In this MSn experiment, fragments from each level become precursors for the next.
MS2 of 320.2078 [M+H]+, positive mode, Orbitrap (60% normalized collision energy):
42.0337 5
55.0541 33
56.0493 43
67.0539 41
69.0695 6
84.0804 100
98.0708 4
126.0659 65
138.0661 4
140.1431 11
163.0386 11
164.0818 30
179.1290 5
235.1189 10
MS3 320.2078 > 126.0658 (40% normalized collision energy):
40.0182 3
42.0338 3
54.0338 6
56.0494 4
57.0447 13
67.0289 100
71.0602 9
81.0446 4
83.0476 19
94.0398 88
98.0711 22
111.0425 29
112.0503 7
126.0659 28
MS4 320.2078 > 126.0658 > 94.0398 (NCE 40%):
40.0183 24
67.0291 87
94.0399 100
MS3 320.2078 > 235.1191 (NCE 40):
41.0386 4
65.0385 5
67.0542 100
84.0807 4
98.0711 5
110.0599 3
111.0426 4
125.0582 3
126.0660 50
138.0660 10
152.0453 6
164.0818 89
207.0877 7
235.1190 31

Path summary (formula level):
C16H26N5O2+ -(C11H18N2O)-> C5H8N3O+ -(CH4O)-> C4H4N3+
C16H26N5O2+ -(C5H11N)-> C11H15N4O2+
- What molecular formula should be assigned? C16H25N5O2
- Give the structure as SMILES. COc1nccnc1NC1CCN(C(=O)NC2CCCC2)CC1
- What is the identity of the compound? N-CYCLOPENTYL-4-[(3-METHOXYPYRAZIN-2-YL)AMINO]PIPERIDINE-1-CARBOXAMIDE
